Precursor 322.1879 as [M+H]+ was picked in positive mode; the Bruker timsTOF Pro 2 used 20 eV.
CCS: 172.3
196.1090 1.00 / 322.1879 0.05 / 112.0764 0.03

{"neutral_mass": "321.1801", "formula": "C15H23N5O3", "rdbe": "7", "smiles": "Cc1nnc(C2CN(Cc3nc(CC(C)C)no3)CC(C)O2)o1"}
